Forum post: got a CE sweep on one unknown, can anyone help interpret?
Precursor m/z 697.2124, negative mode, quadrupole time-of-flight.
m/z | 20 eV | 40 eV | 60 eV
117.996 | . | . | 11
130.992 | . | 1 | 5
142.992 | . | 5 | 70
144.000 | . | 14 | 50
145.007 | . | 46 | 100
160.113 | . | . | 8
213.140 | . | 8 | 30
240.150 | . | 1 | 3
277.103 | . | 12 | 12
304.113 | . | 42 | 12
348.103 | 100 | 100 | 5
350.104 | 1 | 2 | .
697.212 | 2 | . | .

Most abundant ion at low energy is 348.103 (C16H18N3O4S-); at high energy it is 145.007 (C4H5N2O2S-).
- In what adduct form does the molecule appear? [2M-H]-
- What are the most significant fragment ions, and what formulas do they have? 348.103 C16H18N3O4S-, 145.007 C4H5N2O2S-, 142.992 C4H3N2O2S-, 117.996 C3H4NO2S-
- Composition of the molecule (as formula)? C16H19N3O4S
- Structural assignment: Cc1cc(C)c2c(c1)N(S(=O)(=O)c1cnn(CC(=O)O)c1)CCC2
- Compound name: 2-{4-[(5,7-dimethyl-1,2,3,4-tetrahydroquinolin-1-yl)sulfonyl]-1H-pyrazol-1-yl}acetic acid
